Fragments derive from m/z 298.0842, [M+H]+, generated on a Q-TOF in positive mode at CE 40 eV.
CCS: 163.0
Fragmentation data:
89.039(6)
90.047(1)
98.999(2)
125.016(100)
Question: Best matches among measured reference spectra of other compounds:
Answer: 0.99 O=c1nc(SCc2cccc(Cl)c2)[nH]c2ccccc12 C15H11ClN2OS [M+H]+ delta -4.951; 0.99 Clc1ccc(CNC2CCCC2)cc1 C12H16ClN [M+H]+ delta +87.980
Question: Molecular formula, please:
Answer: C14H16ClNO4
Question: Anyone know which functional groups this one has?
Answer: carboxylic acid; amide; benzene ring; aryl chloride
Question: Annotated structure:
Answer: O=C(O)CN(C(=O)COCc1ccccc1Cl)C1CC1
Question: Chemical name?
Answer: 2-{2-[(2-chlorophenyl)methoxy]-N-cyclopropylacetamido}acetic acid
